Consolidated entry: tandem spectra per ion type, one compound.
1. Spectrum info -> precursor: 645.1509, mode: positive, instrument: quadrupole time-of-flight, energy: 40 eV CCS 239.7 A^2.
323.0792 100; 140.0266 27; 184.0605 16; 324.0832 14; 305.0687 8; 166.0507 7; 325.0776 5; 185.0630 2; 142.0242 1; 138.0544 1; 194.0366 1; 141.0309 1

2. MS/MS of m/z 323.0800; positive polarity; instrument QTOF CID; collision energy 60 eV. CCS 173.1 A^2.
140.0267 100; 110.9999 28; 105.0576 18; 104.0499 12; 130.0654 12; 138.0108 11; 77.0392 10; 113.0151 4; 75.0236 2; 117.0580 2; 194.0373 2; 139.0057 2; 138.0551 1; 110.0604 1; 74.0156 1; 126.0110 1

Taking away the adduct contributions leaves 322.0718 from 645.1509 as [2M+H]+; 322.0727 from 323.0800 as [M+H]+.
formula: C15H15ClN2O4
fragments: from the [M+H]+ precursor, 140.0267 C7H7ClN+, 130.0654 C9H8N+, 110.9999 C6H4Cl+, 105.0576 C7H7N+, 104.0499 C7H6N+
smiles: OC(=O)C1(NC(=O)C2CC(=O)N(c3ccc(Cl)cc3)C2)CC1
